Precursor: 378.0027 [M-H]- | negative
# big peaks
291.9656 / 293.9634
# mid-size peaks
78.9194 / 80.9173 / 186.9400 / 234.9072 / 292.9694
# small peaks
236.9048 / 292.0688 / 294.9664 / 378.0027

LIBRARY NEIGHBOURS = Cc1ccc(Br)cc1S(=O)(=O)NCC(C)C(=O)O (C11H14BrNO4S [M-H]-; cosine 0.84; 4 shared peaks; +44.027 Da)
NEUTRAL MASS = 379.0089
FORMULA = C13H18BrNO5S
DIAGNOSTIC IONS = 78.9194 = bromide
RDBE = 5
SMILES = CCN(CC(C)C(=O)O)S(=O)(=O)c1ccc(Br)c(OC)c1
INSTRUMENT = Bruker timsTOF Pro 2
COLLISION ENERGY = stepped 20/40/60 eV
CCS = 172.9
